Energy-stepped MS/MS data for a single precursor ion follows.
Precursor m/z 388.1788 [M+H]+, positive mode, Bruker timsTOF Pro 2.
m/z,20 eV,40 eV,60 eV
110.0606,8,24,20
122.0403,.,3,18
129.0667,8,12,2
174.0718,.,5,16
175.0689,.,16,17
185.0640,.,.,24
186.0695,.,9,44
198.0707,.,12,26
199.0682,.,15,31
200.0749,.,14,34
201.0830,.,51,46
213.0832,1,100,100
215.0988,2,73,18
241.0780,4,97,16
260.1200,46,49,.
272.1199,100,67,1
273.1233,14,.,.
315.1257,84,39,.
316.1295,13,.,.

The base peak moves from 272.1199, C15H15FN3O+, at the lowest energy to 213.0832, C13H10FN2+, at the highest.
formula: C19H22FN5O3
smiles: CN1C(=O)CC(CNC(=O)N2CCCO2)C1c1cnn(-c2ccc(F)cc2)c1
